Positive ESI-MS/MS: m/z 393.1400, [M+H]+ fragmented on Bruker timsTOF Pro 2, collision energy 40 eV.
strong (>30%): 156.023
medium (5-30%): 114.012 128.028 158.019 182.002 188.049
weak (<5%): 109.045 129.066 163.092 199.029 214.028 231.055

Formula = C18H21FN4O3S
Smiles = COC(=O)CCc1nnc(NC(=O)NC2(c3ccc(F)cc3)CCCC2)s1
